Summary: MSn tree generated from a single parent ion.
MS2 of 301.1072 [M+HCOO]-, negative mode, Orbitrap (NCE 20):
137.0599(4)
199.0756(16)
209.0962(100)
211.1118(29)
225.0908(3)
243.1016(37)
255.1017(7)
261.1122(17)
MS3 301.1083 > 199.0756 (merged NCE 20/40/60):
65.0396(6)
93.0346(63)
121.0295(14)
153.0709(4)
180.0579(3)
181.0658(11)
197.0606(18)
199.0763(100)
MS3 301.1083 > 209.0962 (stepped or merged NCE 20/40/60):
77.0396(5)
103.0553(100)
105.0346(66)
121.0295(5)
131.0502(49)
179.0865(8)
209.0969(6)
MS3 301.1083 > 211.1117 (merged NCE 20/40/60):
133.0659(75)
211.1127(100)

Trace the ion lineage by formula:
C17H17O5- -(C2H4O4)-> C15H13O-
C17H17O5- -(C2H2O4)-> C15H15O-
Question: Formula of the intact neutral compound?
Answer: C16H16O3
Question: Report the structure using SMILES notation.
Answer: CC(C(=O)O)c1cccc(C(O)c2ccccc2)c1
